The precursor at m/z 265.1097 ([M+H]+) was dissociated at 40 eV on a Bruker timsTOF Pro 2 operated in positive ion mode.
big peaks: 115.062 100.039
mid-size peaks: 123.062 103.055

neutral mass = 264.1023
precursor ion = C12H14FN4O2+
fragments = 123.062 C8H8F+, 115.062 C3H7N4O+
formula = C12H13FN4O2
smiles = COc1nc(NC(=O)C(C)c2cccc(F)c2)n[nH]1
name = 2-(3-fluorophenyl)-N-(5-methoxy-1H-1,2,4-triazol-3-yl)propanamide
